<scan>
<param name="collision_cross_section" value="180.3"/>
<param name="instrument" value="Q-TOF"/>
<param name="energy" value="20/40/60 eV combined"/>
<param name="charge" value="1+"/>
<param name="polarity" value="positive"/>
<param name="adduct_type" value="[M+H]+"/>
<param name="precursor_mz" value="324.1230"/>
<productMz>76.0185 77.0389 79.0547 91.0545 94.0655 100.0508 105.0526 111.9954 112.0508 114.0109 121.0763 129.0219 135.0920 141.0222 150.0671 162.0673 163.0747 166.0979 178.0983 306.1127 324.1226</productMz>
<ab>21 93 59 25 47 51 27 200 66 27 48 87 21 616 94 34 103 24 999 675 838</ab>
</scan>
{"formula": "C14H18ClN5O2", "smiles": "Cn1c(C2CC(O)C(CNc3ccc(Cl)cn3)C2)n[nH]c1=O"}
